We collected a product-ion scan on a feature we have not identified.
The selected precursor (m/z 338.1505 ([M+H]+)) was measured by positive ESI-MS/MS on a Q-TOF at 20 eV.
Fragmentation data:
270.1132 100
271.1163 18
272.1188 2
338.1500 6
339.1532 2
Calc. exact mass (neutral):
337.1426
PRECURSOR_FORMULA:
C19H20N3O3+
For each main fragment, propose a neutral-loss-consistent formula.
270.1132 C16H16NO3+
Determine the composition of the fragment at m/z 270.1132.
C16H16NO3+
Seeing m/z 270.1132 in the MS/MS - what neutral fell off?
C3H4N2
Suggest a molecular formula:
C19H19N3O3
Number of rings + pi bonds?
12
Contained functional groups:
amide, benzene ring, piperidine, pyrazole
Can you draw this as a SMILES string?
O=C(c1cc(=O)c2ccccc2o1)N1CCCCC1Cn1cccn1
